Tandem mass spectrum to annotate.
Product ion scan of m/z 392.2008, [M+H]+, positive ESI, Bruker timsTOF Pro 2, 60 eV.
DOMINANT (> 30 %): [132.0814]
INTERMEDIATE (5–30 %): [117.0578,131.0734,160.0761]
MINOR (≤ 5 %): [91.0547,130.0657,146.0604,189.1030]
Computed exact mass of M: 391.1930
Q: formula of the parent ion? C20H30N3O3S+
Identify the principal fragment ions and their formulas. 160.0761 C10H10NO+; 132.0814 C9H10N+; 131.0734 C9H9N+
Give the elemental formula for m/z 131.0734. C9H9N+
What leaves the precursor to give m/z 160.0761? C10H20N2O2S
What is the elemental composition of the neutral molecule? C20H29N3O3S
Degrees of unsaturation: 8
Q: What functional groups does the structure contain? amide; aniline nitrogen; sulfonamide; benzene ring; piperidine
Any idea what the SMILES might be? CN1CCc2ccc(C(=O)N3CCCC(S(=O)(=O)NC4CCCC4)C3)cc21
